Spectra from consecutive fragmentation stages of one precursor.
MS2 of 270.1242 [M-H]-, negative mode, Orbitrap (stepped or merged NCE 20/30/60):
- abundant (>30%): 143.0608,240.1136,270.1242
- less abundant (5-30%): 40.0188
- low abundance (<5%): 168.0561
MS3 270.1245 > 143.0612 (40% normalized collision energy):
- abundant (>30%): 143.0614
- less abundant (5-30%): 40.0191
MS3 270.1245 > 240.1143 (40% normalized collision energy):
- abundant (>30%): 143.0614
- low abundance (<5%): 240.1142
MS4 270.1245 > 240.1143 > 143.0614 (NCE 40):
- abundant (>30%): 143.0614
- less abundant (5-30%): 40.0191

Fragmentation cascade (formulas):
C15H16N3O2- -(C6H9NO2)-> C9H7N2-
C15H16N3O2- -(CH2O)-> C14H14N3O- -(C5H7NO)-> C9H7N2-
Formula: C15H17N3O2
Smiles: CC1(CNC(=O)c2cnc(-c3ccccc3)[nH]2)COC1
